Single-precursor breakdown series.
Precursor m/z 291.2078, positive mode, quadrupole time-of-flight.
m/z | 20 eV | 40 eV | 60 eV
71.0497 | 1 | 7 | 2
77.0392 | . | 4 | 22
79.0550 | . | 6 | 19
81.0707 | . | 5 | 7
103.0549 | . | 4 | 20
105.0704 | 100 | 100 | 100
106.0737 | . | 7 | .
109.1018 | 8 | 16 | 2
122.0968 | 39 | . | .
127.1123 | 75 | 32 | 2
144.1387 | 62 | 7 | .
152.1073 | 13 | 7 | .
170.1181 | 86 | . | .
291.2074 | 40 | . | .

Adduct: [M+H]+
Fragments: 170.1181 C9H16NO2+, 152.1073 C9H14NO+, 144.1387 C8H18NO+, 127.1123 C8H15O+, 122.0968 C8H12N+, 109.1018 C8H13+, 105.0704 C8H9+, 103.0549 C8H7+
Formula: C17H26N2O2
Name: 3-[(2-methylphenyl)methyl]-1-[3-(oxan-2-yl)propyl]urea
Smiles: Cc1ccccc1CNC(=O)NCCCC1CCCCO1
